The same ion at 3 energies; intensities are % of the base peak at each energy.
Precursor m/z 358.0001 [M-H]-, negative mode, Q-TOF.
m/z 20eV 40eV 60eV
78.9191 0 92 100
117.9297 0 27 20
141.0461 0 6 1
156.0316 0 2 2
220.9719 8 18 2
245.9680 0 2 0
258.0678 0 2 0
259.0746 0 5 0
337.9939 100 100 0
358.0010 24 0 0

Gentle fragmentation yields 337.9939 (C16H9BrN3O-) as the main ion, while stronger fragmentation makes 78.9191 (Br-) the main ion.
fragments: 337.9939 C16H9BrN3O-, 220.9719 C9H6BrN2-, 78.9191 Br-
formula: C16H11BrFN3O
smiles: O=C(Nc1ccccc1F)c1[nH]nc(-c2ccccc2)c1Br
name: 4-bromo-N-(2-fluorophenyl)-3-phenyl-1H-pyrazole-5-carboxamide
